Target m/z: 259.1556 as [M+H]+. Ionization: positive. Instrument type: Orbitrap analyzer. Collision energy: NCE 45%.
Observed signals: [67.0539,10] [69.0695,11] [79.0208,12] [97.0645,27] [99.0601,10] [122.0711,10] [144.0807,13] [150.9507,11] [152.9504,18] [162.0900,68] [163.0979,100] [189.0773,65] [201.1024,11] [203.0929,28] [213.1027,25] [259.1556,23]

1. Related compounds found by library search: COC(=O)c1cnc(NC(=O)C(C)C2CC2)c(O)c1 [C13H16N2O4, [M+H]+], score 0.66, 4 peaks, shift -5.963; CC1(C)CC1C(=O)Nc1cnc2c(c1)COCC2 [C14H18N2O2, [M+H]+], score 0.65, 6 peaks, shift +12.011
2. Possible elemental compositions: C14H18N4O (+1.0 ppm), C14H26S2 (+2.8 ppm), C11H19FN4O2 (-3.4 ppm); 4 CHNOPSFCl formulas within 5 ppm
3. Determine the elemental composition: C14H18N4O
4. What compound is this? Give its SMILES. Cc1nn(C)c2ncc(NC(=O)C3CC3(C)C)cc12
